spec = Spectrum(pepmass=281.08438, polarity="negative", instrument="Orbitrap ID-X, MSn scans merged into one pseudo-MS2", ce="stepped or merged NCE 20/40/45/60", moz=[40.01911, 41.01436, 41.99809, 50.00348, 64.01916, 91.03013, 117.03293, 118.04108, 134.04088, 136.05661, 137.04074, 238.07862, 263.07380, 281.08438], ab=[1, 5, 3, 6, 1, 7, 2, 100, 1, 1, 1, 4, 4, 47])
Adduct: [M-H]-
Formula: C15H11FN4O
Precursor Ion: C15H10FN4O-
Fragments: 263.07380 C15H8FN4-; 118.04108 C6H4N3-; 50.00348 C3N-; 41.99809 CNO-
Diagnostic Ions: 41.99809 = cyanate
Groups: amide, benzene ring, pyridine, imidazole, aryl fluoride
Smiles: O=C(c1ccnc2nc[nH]c12)N1CCc2ccc(F)cc21
Name: 6-fluoro-1-{3H-imidazo[4,5-b]pyridine-7-carbonyl}-2,3-dihydro-1H-indole
